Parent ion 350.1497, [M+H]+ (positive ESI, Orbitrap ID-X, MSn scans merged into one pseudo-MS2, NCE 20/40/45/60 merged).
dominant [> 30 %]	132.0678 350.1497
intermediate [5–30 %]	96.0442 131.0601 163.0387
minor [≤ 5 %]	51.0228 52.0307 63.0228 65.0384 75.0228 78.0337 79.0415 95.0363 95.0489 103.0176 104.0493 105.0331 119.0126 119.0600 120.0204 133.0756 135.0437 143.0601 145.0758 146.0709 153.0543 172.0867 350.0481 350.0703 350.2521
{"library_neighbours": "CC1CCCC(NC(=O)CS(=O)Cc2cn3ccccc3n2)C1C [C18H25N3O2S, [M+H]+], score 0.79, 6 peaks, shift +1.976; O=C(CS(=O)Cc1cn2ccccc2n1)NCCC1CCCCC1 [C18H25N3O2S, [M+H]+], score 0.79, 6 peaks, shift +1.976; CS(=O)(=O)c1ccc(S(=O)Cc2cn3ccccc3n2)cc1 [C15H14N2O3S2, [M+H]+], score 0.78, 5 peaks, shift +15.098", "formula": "C20H19N3O3", "fragments": "163.0387 C9H7O3+; 132.0678 C8H8N2+; 131.0601 C8H7N2+; 119.0600 C7H7N2+; 96.0442 C5H6NO+; 79.0415 C5H5N+", "smiles": "COC(=O)c1ccc(C(=O)N(Cc2cnc3ccccn23)C2CC2)cc1"}
